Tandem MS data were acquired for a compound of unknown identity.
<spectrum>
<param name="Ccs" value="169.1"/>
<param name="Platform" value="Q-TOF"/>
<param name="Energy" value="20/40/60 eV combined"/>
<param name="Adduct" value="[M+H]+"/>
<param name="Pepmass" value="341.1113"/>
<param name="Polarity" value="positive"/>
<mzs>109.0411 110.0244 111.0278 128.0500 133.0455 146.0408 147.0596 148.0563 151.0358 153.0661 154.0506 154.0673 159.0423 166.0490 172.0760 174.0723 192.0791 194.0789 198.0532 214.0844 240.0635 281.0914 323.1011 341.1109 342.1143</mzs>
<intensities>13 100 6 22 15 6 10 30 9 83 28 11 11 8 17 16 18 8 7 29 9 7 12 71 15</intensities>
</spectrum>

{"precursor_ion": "C16H16F3N2O3+", "neutral_losses": "H2O (water) to 323.1011", "formula": "C16H15F3N2O3", "rdbe": "9", "smiles": "Cc1cc(C(=O)N2CCOC(c3ccccc3C(F)(F)F)C2)no1"}
